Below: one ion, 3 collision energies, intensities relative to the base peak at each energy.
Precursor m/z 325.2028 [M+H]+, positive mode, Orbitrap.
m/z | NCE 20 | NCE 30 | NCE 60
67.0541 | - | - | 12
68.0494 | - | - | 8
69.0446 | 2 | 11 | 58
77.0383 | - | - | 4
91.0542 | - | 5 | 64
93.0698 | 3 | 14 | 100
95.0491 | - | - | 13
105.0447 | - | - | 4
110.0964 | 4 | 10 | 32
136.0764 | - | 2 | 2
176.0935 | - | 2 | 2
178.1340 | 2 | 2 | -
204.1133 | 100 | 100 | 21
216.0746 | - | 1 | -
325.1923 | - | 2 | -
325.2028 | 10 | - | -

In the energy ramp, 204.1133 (C11H14N3O+) starts as the base peak and 93.0698 (C7H9+) ends as it.
Anyone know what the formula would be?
C19H24N4O
Elucidated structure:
Cc1ccc(NC(=O)N2C3CCC2CC(n2cccn2)C3)cc1C
